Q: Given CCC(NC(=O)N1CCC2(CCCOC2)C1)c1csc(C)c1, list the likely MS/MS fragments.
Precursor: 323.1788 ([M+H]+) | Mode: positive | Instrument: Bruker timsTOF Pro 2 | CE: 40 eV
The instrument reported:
111.0268 [100.0%] / 139.0581 [90.7%] / 168.1025 [22.0%] / 138.0919 [10.7%] / 142.1232 [8.1%] / 105.0704 [7.6%] / 97.0111 [6.2%] / 150.0919 [5.0%] / 114.0551 [5.0%]
Ion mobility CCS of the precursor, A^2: 182.1
